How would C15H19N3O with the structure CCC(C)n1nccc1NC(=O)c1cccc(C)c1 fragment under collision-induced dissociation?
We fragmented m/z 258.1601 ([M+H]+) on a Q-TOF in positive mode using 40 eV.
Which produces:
91.055:60 "C7H7+"
110.035:8 "C4H4N3O+"
119.050:100 "C8H7O+"
184.087:64 "C11H10N3+"
202.098:2 "C11H12N3O+"
CCS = 165.5
